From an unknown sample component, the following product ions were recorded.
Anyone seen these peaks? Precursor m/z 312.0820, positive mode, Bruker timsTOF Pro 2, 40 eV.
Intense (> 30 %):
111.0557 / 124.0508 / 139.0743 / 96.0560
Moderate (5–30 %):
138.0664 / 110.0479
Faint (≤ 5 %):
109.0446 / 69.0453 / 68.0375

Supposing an [M+H]+ ion, M works out to 312.0820 - 1.0073 = 311.0747 Da.
Accurate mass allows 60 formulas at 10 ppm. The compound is C13H14FN3O3S (+2.4 ppm, 8 rings plus double bonds).
Main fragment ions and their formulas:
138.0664 C6H8N3O+, loss of C7H7FO2S
124.0508 C5H6N3O+, loss of C8H9FO2S
111.0557 C5H7N2O+, loss of C8H8FNO2S
110.0479 C5H6N2O+, loss of C8H9FNO2S
109.0446 C7H6F+, loss of C6H9N3O3S; fluorobenzyl
96.0560 C4H6N3+, loss of C9H9FO3S
Spectrum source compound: COc1cnc(N(C)S(=O)(=O)c2cccc(F)c2C)nc1, C13H14FN3O3S.
